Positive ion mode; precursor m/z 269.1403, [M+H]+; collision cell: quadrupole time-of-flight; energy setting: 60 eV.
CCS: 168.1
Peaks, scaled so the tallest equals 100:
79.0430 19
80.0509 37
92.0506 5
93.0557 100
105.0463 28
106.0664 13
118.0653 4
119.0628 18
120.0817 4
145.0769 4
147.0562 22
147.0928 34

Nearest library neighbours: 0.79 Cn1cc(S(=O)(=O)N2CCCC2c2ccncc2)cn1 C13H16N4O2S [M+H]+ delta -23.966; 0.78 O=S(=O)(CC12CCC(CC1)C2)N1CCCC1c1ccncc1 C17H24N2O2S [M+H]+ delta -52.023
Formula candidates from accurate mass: C12H25FOS2 (-0.2 ppm), C15H16N4O (+2.3 ppm), C9H18F2N4O3 (-6.2 ppm), C14H20O5 (+7.3 ppm); 17 CHNOPSFCl formulas within 10 ppm
Formula: C15H16N4O
Main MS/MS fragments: 147.0928 C9H11N2+, 147.0562 C8H7N2O+, 119.0628 C7H7N2+, 106.0664 C7H8N+, 105.0463 C6H5N2+, 92.0506 C6H6N+, 80.0509 C5H6N+, 79.0430 C5H5N+
Report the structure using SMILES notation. Cc1cnc(C(=O)N2CCCC2c2ccncc2)cn1
